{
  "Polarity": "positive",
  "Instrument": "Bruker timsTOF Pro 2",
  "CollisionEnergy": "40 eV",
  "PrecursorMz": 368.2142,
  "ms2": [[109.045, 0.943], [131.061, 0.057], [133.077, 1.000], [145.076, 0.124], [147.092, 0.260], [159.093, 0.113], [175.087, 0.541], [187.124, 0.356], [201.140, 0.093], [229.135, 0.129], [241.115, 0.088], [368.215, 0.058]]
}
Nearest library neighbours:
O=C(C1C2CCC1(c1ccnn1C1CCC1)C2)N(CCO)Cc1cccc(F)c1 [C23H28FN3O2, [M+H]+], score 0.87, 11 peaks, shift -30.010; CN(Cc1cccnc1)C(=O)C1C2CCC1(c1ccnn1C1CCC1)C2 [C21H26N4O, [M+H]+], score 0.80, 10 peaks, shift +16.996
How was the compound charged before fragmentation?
[M+H]+
What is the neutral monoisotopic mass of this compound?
367.2060
Deduce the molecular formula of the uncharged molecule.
C22H26FN3O
Parent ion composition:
C22H27FN3O+
Notable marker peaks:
109.045 = fluorobenzyl
Hydrogen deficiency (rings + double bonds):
11
Resolved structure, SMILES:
CN(Cc1ccc(F)cc1)C(=O)C1C2CCC1(c1ccnn1C1CCC1)C2
Name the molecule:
1-(1-cyclobutyl-1H-pyrazol-5-yl)-N-[(4-fluorophenyl)methyl]-N-methylbicyclo[2.1.1]hexane-5-carboxamide
